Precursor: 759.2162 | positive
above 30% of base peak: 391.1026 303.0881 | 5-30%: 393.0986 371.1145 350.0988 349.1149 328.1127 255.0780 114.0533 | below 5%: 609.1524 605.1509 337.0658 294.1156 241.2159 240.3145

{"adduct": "[2M+Na]+", "neutral_mass": "368.1139", "formula": "C17H21ClN2O5", "fragments": "114.0533 C3H9NNaO2+", "groups": "carboxylic acid, amide, benzene ring, morpholine, aryl chloride", "smiles": "CC(=O)N(CC(=O)O)CC1CN(C(=O)c2ccc(Cl)c(C)c2)CCO1", "name": "2-(N-{[4-(4-chloro-3-methylbenzoyl)morpholin-2-yl]methyl}acetamido)acetic acid", "instrument": "Bruker timsTOF Pro 2", "collision_energy": "60 eV", "ccs": "264.4"}
